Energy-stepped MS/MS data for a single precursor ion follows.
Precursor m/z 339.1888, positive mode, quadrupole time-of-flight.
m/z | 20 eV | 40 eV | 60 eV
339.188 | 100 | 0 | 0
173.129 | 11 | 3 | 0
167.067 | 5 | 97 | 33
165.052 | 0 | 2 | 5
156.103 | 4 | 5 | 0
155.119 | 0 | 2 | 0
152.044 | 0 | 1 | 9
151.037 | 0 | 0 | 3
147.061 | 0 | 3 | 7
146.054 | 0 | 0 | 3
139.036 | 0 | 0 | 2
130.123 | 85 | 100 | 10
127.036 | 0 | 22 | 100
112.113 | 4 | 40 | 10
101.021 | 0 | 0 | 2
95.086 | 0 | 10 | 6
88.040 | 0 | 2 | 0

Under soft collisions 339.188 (C18H25F2N2O2+) leads; under hard collisions 127.036 (C7H5F2+) leads.
Question: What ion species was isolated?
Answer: [M+H]+
Question: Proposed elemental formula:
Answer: C18H24F2N2O2
Question: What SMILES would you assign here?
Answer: CC1CC(CO)CN(C(=O)NC2CCCc3c(F)cc(F)cc32)C1
